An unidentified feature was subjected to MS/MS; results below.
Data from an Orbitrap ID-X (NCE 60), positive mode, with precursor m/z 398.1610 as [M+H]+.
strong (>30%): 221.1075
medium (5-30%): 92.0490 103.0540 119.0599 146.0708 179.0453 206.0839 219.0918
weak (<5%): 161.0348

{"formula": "C23H19N5O2", "smiles": "O=C(NC(Cc1ccccc1)c1nc2ccccc2[nH]1)c1cc(-c2ccco2)[nH]n1"}
